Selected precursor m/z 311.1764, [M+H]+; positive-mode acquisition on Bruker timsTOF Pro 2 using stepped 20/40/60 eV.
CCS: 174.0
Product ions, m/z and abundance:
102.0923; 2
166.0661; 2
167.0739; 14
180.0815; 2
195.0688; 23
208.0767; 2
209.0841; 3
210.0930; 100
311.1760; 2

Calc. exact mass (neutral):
310.1681
Proposed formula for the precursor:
C19H23N2O2+
Label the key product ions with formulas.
210.0930 C14H12NO+; 195.0688 C13H9NO+; 167.0739 C12H9N+
Can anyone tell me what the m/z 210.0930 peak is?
C14H12NO+
Name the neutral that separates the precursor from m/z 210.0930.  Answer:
C5H11NO
Give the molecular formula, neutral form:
C19H22N2O2
Number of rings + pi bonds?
10
Please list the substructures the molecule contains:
amide, alcohol, aniline nitrogen, benzene ring, pyrrolidine
Translate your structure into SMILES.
c1ccc(C(=O)N2CCC(CO)C2)c(Nc2ccc(C)cc2)c1
